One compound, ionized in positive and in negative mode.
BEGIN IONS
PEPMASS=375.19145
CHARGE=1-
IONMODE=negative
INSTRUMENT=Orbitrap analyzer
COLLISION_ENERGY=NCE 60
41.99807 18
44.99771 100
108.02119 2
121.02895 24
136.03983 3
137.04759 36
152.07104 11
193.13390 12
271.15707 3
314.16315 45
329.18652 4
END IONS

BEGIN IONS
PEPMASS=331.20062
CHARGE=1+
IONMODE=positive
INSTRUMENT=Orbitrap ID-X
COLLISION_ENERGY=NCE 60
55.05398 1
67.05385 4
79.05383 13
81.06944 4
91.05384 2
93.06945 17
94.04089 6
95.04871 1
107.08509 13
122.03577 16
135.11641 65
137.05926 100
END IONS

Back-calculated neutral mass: 330.1932 from 375.19145 as [M+HCOO]-, 330.1933 from 331.20062 as [M+H]+.
{"formula": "C19H26N2O3", "fragments": "from the [M+HCOO]- precursor, 314.16315 C18H22N2O3-; 193.13390 C11H17N2O-; 137.04759 C7H7NO2-; 121.02895 C7H5O2-; 41.99807 CNO-", "smiles": "COc1ccc(CNC(=O)NC23CC4CC(CC(C4)C2)C3)cc1O"}
